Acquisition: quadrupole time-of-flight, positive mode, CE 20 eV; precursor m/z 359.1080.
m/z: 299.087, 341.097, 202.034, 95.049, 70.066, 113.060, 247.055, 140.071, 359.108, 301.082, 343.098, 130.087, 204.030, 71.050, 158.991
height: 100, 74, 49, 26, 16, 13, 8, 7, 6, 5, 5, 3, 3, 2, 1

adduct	[M+H]+
neutral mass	358.0999
precursor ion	C15H20FN2O5S+
fragments	341.097 C15H18FN2O4S+; 299.087 C13H16FN2O3S+; 202.034 C8H9FNO2S+
neutral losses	H2O (water) to 341.097, C2H4O2 (acetic acid) to 299.087
formula	C15H19FN2O5S
rdbe	7
groups	carboxylic acid, amide, sulfonamide, benzene ring, aryl fluoride
smiles	Fc1ccc(S(=O)(=O)NC(C)C(=O)NC2(CC(=O)O)CCC2)cc1
